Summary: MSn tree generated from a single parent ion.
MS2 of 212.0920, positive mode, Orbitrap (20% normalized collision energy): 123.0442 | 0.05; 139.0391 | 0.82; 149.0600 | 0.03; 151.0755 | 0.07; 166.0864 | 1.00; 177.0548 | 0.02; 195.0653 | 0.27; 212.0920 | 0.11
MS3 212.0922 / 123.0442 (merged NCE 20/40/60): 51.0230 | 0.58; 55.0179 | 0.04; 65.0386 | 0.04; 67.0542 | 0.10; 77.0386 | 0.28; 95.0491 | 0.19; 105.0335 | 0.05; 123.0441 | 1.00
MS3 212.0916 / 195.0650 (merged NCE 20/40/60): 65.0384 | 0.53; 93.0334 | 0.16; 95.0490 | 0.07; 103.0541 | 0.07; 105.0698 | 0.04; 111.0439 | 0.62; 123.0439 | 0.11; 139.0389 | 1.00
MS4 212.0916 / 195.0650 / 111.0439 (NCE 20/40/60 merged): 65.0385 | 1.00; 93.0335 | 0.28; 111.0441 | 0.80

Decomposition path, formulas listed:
C10H14NO4+, minus C3H7NO2 gives C7H7O2+
C10H14NO4+, minus H3N gives C10H11O4+, minus C4H4O2 gives C6H7O2+
Q: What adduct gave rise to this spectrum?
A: [M+H]+
Q: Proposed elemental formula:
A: C10H13NO4
Q: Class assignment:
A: Phenylpropanoids and polyketides > Phenylpropanoic acids
Q: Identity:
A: methyldopa
Q: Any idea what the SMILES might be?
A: CC(N)(Cc1ccc(O)c(O)c1)C(=O)O
